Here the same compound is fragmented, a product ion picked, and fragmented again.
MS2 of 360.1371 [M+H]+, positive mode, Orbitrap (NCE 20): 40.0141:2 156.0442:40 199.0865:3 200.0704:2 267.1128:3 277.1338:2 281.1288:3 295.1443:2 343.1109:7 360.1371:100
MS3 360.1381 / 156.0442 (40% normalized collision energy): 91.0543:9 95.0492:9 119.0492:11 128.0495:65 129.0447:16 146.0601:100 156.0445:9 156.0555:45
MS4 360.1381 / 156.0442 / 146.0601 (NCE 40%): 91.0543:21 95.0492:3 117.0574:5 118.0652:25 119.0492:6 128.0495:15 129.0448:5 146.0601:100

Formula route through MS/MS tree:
C18H22N3O3S+, minus C8H16N2O2S gives C10H6NO+
Formula: C18H21N3O3S
Smiles: N=S1(=O)CCC2(CC1)CN(C(=O)c1ccc3ccncc3c1)CCO2
